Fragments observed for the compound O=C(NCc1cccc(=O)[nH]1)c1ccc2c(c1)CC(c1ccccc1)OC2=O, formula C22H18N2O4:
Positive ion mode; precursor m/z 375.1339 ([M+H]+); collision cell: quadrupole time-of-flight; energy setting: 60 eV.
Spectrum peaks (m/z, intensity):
dominant, > 30 %:
177.071 178.078
intermediate, 5–30 %:
89.039 117.034 151.055 152.063 165.071 167.086 176.063 205.066
minor, ≤ 5 %:
80.051 105.034 132.021 194.074 195.081 251.071
CCS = 201.1
